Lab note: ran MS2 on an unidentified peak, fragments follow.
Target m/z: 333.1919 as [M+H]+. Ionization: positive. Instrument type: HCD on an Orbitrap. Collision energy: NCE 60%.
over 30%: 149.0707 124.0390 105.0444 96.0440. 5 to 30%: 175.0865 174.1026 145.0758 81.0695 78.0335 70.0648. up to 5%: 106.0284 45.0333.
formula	C17H24N4O3
smiles	O=C(NC1CCC(O)CC1)N1CCN(C(=O)c2ccccn2)CC1
